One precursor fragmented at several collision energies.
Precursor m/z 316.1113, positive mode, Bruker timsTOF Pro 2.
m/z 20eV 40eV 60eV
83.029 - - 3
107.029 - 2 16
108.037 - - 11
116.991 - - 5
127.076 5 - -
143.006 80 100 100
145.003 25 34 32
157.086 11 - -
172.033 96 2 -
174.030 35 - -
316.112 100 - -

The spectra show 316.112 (C15H20ClFNO3+) as the strongest signal at low energy, with 143.006 (C7H5ClF+) taking its place at high energy.
Name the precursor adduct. [M+H]+. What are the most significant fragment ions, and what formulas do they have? 172.033 C8H8ClFN+, 157.086 C8H13O3+, 143.006 C7H5ClF+, 108.037 C7H5F+, 107.029 C7H4F+. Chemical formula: C15H19ClFNO3. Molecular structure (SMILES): O=C(O)C(CNCc1ccc(Cl)cc1F)C1CCOCC1. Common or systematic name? 3-{[(4-chloro-2-fluorophenyl)methyl]amino}-2-(oxan-4-yl)propanoic acid.
